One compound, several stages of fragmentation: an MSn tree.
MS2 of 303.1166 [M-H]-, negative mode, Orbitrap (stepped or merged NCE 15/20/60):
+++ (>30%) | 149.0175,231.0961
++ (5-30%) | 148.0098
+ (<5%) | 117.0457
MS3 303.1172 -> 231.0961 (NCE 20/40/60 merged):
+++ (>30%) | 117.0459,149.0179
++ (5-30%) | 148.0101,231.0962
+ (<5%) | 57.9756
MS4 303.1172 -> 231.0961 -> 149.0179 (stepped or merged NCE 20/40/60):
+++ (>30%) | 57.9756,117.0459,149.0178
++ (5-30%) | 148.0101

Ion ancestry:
C16H19N2O2S- -(C3H4O2)-> C13H15N2S- -(C6H10)-> C7H5N2S-
1. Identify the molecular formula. C16H20N2O2S
2. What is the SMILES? O=C(O)CCSc1nc2ccccc2n1C1CCCCC1
